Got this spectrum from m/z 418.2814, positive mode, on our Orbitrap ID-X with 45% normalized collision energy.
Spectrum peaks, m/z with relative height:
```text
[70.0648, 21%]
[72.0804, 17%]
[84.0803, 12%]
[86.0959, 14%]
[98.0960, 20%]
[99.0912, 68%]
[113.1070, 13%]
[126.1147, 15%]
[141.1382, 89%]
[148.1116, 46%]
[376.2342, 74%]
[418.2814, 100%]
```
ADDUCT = [M+H]+
NEUTRAL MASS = 417.2740
NEUTRAL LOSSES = C3H6 (propene) to 376.2342
FORMULA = C22H35N5O3
RDBE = 8
SMILES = CC(C)N1CCN(CC#CCOC2CCN(c3cc(=O)n(C)c(=O)n3C)CC2)CC1
